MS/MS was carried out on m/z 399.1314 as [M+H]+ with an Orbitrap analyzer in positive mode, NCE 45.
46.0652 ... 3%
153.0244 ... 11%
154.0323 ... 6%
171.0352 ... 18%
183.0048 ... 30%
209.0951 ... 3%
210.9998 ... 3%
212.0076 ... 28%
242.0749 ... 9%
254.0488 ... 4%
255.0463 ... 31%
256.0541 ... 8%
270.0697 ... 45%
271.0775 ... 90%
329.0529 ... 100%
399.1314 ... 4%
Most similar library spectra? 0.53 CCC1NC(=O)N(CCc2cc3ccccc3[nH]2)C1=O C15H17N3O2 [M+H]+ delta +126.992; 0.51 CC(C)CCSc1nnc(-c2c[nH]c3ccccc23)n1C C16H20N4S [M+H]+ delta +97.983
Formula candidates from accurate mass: C23H21F2O2P (-1.5 ppm), C20H22N4OS2 (+1.6 ppm), C13H23ClF4N2O5 (+2.4 ppm), C21H22ClF3O2 (-4.8 ppm), C10H21F3N4O9 (-4.9 ppm); 86 CHNOPSFCl formulas within 5 ppm
What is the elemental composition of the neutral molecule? C20H22N4OS2
Note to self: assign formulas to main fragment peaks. 329.0529 C15H13N4OS2+
Structural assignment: CCCCCSc1nnc2n(-c3ccccc3)c(=O)c3c(C)c(C)sc3n12
